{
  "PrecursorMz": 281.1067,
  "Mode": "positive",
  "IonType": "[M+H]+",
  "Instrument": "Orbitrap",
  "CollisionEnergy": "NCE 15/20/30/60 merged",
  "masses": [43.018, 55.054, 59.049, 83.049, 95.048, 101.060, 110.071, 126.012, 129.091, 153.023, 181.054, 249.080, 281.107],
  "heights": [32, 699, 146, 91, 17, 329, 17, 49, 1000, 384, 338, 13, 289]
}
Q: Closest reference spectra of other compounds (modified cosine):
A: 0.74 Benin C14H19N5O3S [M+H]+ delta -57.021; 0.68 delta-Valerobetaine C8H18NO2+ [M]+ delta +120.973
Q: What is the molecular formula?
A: C12H16N4O2S
Q: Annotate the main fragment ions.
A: 181.054 C7H9N4S+, 153.023 C5H5N4S+, 129.091 C7H13O2+, 101.060 C5H9O2+, 55.054 C4H7+
Q: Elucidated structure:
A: CCOC(=O)CCC(C)Sc1nc2ncncc2[nH]1
